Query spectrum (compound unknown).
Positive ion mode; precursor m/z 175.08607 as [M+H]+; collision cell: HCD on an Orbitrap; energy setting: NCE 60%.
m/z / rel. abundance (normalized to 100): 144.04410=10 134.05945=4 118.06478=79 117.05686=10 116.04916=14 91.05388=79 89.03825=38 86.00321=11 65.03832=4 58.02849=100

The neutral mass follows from [M+H]+ as 175.08607 - 1.0073 = 174.0788 Da.
Got 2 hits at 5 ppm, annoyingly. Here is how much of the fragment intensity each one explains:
C10H10N2O -3.0 ppm, 97%
C5H10F4N2 +4.5 ppm, 0%
The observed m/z 58.02849 matches C2H4NO+, which is contained in C10H10N2O and absent from C5H10F4N2.
Record: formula C10H10N2O; mass accuracy -3.0 ppm; RDBE 7; chosen by fragment support.
What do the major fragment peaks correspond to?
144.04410 C9H6NO+, loss of methylamine (CH5N)
118.06478 C8H8N+, loss of C2H3NO
117.05686 C8H7N+, loss of C2H4NO
116.04916 C8H6N+, loss of C2H5NO
58.02849 C2H4NO+, loss of C8H7N
Parts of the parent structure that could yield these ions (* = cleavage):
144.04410 *C(=O)c1cc2ccccc2[nH]1
118.06478 *c1cc2ccccc2[nH]1
117.05686 *c1cc2ccccc2[nH]1
116.04916 *c1cc2ccccc2[nH]1
The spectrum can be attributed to N-methyl-1H-indole-2-carboxamide, C10H10N2O, CNC(=O)c1cc2ccccc2[nH]1.
npclassifier: Alkaloids / Tryptophan alkaloids / Simple indole alkaloids
Literature-reported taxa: Neosartorya pseudofischeri, Aspergillus fischeri
